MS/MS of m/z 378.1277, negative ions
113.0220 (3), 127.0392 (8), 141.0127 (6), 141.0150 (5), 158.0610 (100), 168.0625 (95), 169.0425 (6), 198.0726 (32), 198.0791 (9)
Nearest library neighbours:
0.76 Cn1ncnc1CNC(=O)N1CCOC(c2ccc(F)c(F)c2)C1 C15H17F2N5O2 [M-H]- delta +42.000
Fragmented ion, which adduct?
[M+HCOO]-
Which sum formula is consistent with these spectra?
C17H17F2N3O2
Which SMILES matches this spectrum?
O=C(NCc1cccnc1)N1CCOC(c2ccc(F)c(F)c2)C1
Which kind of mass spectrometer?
Bruker timsTOF Pro 2
CE:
40 eV
CCS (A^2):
186.3
